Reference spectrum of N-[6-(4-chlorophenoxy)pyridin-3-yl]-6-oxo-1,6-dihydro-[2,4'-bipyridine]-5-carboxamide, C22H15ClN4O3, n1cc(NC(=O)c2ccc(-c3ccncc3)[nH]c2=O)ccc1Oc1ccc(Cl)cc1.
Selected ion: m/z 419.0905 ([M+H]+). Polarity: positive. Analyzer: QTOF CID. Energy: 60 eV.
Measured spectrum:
#1 93.045   29 (C5H5N2+)
#2 109.040   8 (C5H5N2O+)
#3 116.050   41
#4 142.053   31 (C9H6N2+)
#5 143.061   100
#6 157.077   18
#7 158.084   9 (C10H10N2+)
#8 171.056   84
#9 185.072   42
#10 186.079   29
#11 198.067   7 (C11H8N3O+)
#12 199.052   91
#13 218.071   7
#14 221.049   95 (C11H10ClN2O+)
#15 245.083   13 (C15H9N4+)
#16 247.027   11 (C12H8ClN2O2+)
Ion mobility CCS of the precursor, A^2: 209.8
